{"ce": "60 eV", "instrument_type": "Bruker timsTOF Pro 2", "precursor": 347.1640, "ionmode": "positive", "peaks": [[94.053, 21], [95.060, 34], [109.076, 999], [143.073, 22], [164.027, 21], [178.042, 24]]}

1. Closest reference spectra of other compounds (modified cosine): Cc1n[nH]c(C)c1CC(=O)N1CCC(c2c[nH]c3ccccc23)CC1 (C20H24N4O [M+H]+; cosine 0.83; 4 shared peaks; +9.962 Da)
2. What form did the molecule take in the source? [M+H]+
3. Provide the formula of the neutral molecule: C18H23ClN4O
4. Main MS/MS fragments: 109.076 C6H9N2+, 95.060 C5H7N2+
5. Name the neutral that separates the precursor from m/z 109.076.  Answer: C12H15ClN2O
6. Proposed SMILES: Cc1ncc(CN2CC(CC(=O)N(C)C)c3cc(Cl)ccc32)n1C
